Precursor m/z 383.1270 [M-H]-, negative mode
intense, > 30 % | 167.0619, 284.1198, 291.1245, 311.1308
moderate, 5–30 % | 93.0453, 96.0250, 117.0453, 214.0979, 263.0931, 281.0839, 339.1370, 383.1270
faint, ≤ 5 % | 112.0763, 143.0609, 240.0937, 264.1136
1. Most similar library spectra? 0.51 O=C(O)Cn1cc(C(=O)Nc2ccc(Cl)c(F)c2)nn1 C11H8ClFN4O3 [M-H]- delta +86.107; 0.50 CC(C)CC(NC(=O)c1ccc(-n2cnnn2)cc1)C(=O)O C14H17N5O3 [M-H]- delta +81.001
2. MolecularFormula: C18H17FN6O3
3. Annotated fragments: 339.1370 C17H16FN6O-; 117.0453 C7H5N2-; 96.0250 C5H3FN-
4. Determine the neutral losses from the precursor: CO2 (carbon dioxide) to 339.1370
5. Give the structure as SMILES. CCN(CCc1cn(-c2cncc(C(=O)O)c2)nn1)C(=O)c1cncc(F)c1
6. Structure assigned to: 5-(4-{2-[N-ethyl-1-(5-fluoropyridin-3-yl)formamido]ethyl}-1H-1,2,3-triazol-1-yl)pyridine-3-carboxylic acid
7. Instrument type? Orbitrap ID-X
8. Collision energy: NCE 20%
